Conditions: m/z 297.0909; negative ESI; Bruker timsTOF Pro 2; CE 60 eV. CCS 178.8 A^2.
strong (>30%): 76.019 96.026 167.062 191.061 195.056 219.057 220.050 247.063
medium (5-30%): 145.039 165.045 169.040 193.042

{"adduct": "[M-H]-", "neutral_mass": "298.0978", "formula": "C14H11FN6O", "smiles": "O=C(Nc1ccc(Cc2nnn[nH]2)cc1)c1ccncc1F", "name": "3-fluoro-N-{4-[(1H-1,2,3,4-tetrazol-5-yl)methyl]phenyl}pyridine-4-carboxamide"}
